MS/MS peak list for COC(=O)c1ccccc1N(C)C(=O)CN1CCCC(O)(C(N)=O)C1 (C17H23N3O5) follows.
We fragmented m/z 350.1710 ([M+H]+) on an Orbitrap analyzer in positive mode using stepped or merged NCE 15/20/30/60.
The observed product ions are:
#m/z|I|assignment
157.097|1.00|C7H13N2O2+
139.087|0.71|C7H11N2O+
350.171|0.66|C17H24N3O5+
112.076|0.43|C6H10NO+
82.065|0.27|C5H8N+
128.070|0.13|C6H10NO2+
110.060|0.12|C6H8NO+
100.075|0.05|C5H10NO+
